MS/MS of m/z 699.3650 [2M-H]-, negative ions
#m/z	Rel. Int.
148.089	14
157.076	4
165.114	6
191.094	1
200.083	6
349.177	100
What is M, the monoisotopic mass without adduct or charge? 350.1855
Assigned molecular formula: C19H22N6O
For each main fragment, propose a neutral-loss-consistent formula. 349.177 C19H21N6O-, 200.083 C11H10N3O-, 165.114 C8H13N4-, 157.076 C10H9N2-, 148.089 C8H10N3-
Elucidated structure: Cc1nc(C2CCCCN2C(=O)c2cnn(Cc3ccccc3)c2)n[nH]1
Instrument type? Bruker timsTOF Pro 2
Energy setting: 60 eV
Collision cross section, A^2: 256.2
